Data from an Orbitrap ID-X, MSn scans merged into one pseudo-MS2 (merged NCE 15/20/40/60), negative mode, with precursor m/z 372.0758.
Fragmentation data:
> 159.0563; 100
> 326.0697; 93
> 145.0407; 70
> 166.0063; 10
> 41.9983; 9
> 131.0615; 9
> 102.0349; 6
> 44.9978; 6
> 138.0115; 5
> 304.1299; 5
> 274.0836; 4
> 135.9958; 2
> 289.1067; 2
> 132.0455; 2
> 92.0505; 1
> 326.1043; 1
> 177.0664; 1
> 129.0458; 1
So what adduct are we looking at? [M+HCOO]-
Suggest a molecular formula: C17H14ClN3O2
Write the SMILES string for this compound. O=C(Cn1cnc2ccccc2c1=O)NCc1ccc(Cl)cc1
